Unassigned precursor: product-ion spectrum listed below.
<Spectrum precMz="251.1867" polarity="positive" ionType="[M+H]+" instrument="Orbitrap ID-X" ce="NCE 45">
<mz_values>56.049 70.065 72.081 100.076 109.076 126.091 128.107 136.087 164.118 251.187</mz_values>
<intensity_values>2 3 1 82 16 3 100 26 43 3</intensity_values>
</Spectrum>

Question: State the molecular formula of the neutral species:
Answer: C13H22N4O
Question: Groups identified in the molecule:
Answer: tertiary amine; aniline nitrogen; morpholine; pyrimidine
Question: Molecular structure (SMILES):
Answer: Cc1cc(NCCCN2CCOCC2)nc(C)n1
